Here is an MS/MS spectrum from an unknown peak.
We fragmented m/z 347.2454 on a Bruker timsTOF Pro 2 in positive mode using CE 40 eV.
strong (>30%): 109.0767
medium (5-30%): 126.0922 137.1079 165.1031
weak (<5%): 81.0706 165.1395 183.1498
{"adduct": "[M+H]+", "precursor_ion": "C19H31N4O2+", "formula": "C19H30N4O2", "groups": "amide, pyrazole", "smiles": "C1CC1NC(=O)C1CCCC(NC(=O)C(C)Cc2c(C)n[nH]c2C)C1"}
